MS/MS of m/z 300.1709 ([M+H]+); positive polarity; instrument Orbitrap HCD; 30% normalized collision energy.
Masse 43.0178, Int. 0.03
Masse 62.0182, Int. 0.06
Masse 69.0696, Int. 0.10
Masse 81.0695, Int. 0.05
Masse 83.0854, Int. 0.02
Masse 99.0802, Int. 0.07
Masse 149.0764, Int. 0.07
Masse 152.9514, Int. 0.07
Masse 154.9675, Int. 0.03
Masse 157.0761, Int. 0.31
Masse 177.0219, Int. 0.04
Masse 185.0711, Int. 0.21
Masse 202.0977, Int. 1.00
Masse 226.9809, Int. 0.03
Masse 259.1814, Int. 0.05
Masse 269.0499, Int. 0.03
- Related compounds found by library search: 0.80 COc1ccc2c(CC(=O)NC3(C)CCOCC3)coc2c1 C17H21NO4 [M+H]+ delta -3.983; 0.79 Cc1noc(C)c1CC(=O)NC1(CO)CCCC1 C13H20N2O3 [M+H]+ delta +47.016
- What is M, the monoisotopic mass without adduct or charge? 299.1634
- Empirical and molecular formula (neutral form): C17H21N3O2
- Report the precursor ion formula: C17H22N3O2+
- In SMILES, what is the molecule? CC1(NC(=O)Cc2cnn(-c3ccccc3)c2)CCOCC1
